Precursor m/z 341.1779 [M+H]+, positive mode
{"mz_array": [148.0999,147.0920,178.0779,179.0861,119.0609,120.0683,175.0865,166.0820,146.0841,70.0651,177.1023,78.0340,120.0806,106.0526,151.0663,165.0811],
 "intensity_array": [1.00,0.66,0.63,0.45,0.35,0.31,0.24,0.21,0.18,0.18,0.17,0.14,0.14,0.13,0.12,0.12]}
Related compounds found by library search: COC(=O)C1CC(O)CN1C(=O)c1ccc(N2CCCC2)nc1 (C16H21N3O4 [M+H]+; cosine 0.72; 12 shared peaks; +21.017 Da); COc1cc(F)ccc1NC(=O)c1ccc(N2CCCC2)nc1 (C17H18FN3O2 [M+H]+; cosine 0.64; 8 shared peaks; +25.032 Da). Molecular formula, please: C19H21FN4O. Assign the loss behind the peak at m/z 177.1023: C9H9FN2. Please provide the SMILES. CN1CCN(C(=O)c2ccc(N3CCCC3)nc2)c2cc(F)ccc21. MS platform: Bruker timsTOF Pro 2. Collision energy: 60 eV. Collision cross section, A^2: 184.2.
